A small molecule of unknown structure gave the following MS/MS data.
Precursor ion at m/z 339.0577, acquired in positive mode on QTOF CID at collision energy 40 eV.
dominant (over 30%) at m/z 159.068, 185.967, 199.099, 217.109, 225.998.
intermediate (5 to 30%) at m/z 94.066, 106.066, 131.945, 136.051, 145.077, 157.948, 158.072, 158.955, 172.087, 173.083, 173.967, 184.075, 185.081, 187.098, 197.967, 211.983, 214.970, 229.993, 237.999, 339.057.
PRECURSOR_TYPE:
[M+H]+
What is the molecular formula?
C12H15BrN6O
Annotated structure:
C1(OC)CN(c2ncncc2Br)CC1c1cn(C)nn1
